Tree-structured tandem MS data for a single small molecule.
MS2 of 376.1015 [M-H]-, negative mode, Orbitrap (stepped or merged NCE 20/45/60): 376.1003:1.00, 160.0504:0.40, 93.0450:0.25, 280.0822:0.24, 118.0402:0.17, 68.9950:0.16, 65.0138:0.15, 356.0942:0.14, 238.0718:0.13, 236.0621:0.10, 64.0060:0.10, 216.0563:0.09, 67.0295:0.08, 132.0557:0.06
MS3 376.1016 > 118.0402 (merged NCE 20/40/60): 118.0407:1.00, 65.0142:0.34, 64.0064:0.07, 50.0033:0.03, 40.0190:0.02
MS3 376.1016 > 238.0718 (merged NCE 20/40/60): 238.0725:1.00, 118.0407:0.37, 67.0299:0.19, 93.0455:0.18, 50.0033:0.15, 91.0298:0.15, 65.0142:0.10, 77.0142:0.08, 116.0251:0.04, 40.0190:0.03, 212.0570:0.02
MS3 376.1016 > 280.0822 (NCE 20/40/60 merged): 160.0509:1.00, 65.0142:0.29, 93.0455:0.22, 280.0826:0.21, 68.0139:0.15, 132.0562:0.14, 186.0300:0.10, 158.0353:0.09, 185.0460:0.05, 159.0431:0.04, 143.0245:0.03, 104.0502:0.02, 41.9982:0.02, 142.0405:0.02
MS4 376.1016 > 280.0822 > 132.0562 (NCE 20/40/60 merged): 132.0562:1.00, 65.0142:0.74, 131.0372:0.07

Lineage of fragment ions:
C17H13F3N5O2- -(C5H5F3O)-> C12H8N5O-
C17H13F3N5O2- -(C5H4O2)-> C12H9F3N5- -(C5H3F3N2)-> C7H6N3-
- Best-fit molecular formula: C17H14F3N5O2
- Can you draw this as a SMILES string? O=C(Nc1cccnc1)c1cnn2c1NC(c1ccco1)CC2C(F)(F)F
